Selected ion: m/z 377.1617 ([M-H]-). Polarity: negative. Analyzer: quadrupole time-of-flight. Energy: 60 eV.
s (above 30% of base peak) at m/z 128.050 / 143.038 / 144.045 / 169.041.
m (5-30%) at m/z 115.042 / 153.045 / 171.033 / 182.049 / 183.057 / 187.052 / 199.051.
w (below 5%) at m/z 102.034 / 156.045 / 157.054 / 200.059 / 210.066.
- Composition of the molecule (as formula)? C21H22N4O3
- What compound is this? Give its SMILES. Cn1cccc1C1CCCN1C(=O)CNC(=O)c1cnc2ccccc2c1O
